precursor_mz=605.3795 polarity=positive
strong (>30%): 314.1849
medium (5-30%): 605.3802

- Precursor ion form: [2M+Na]+
- Monoisotopic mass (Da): 291.1947
- Candidate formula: C16H25N3O2
- Which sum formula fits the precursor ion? C32H50N6NaO4+
- MS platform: Bruker timsTOF Pro 2
- Collision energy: 20 eV
- CCS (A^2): 252.4
